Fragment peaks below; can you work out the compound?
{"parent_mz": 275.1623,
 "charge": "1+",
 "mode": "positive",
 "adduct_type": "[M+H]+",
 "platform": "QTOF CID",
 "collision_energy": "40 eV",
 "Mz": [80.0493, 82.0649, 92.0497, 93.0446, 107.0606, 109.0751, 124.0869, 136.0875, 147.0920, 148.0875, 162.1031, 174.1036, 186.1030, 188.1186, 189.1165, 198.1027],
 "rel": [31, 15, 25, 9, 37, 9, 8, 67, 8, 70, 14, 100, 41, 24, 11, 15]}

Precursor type [M+H]+; M(neutral) = 275.1623 - 1.0073 = 274.1550 Da.
My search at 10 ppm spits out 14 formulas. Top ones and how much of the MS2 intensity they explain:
C10H19FN6O2 -1.2 ppm, 81%
C13H18N6O +3.0 ppm, 100%
C17H22O3 -6.8 ppm, 68%
Most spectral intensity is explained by C13H18N6O; it sits at +3.0 ppm with RDBE 8.
Going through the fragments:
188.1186 C11H14N3+, loss of C2H5N3O
186.1030 C11H12N3+, loss of C2H7N3O
174.1036 C10H12N3+, loss of C3H7N3O
148.0875 C8H10N3+, loss of C5H9N3O
136.0875 C7H10N3+, loss of C6H9N3O
107.0606 C6H7N2+, loss of C7H12N4O
92.0497 C6H6N+, loss of C7H13N5O
82.0649 C5H8N+, loss of C8H11N5O
80.0493 C5H6N+, loss of C8H13N5O
Which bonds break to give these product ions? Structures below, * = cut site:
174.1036 *C1CN(c2ncc(C)c(C)n2)CC1*
148.0875 *CN(C*)c1ncc(C)c(C)n1
107.0606 *c1ncc(C)c(C)n1
Result: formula C13H18N6O, SMILES COC1CN(c2ncc(C)c(C)n2)CC1c1c[nH]nn1
